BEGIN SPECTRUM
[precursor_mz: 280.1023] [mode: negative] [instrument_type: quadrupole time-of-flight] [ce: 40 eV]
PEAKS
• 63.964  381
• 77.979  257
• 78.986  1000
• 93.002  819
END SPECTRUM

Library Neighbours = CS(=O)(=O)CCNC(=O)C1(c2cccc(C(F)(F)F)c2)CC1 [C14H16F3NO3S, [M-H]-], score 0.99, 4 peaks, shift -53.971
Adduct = [M-H]-
Formula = C14H19NO3S
Rdbe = 6
Smiles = CS(=O)(=O)CCNC(=O)c1ccc2c(c1)CCCC2
